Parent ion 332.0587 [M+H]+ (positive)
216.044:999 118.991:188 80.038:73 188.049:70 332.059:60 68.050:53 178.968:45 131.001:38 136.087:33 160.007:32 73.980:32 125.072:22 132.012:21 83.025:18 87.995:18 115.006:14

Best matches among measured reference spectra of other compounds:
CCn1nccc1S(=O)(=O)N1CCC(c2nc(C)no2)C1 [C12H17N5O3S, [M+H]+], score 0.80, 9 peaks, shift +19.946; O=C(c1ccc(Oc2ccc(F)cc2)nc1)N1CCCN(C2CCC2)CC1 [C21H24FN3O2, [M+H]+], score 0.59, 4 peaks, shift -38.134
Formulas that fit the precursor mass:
C11H14ClN5O3S (+2.5 ppm), C10H18ClNO7S (+6.6 ppm), C12H13NO10 (-7.6 ppm), C15H16Cl2FNO2 (-8.4 ppm), C16H14ClN3OS (-9.6 ppm); 82 CHNOPSFCl formulas within 10 ppm
What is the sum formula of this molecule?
C11H14ClN5O3S
Assigned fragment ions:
216.044 C7H10N3O3S+; 188.049 C6H10N3O2S+; 80.038 C4H4N2+
Structure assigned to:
5-{1-[(4-chloro-1-methyl-1H-pyrazol-5-yl)sulfonyl]pyrrolidin-3-yl}-3-methyl-1,2,4-oxadiazole
Q: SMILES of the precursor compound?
Cc1noc(C2CCN(S(=O)(=O)c3c(Cl)cnn3C)C2)n1
MS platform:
Bruker timsTOF Pro 2
Which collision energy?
stepped 20/40/60 eV
CCS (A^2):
166.0
